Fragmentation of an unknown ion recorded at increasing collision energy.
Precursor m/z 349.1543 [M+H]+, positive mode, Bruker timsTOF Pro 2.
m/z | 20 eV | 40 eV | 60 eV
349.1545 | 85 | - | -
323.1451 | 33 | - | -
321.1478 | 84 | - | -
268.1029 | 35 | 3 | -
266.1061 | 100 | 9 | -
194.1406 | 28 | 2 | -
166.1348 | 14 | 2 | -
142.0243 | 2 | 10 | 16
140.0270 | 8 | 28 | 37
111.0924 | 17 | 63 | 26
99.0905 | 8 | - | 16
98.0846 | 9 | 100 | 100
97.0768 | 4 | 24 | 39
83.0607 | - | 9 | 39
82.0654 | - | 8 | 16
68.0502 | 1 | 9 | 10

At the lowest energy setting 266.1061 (C13H17ClN3O+) is the base peak; at the highest, 98.0846 (C5H10N2+) is.
1. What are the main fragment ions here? 266.1061 C13H17ClN3O+; 194.1406 C9H16N5+; 140.0270 C7H7ClN+; 111.0924 C6H11N2+; 98.0846 C5H10N2+; 97.0768 C5H9N2+; 83.0607 C4H7N2+; 82.0654 C5H8N+
2. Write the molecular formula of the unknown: C16H21ClN6O
3. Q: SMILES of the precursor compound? Cn1nncc1CN1CCN(CC(=O)Nc2ccccc2Cl)CC1
